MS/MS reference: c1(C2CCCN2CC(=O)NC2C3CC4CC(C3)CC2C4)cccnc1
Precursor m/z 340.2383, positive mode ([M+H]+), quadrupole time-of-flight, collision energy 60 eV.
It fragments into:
#ProductMz	Int.	label
77.0394	0.19	C6H5+
79.0550	0.30	C6H7+
81.0707	0.09	C6H9+
91.0551	0.13	C7H7+
93.0706	0.44	C7H9+
105.0704	0.05	C8H9+
107.0863	0.30	C8H11+
117.0582	0.50	C8H7N+
130.0659	0.79	C9H8N+
132.0815	0.54	C9H10N+
135.1174	1.00	C10H15+
161.1082	0.35	C10H13N2+
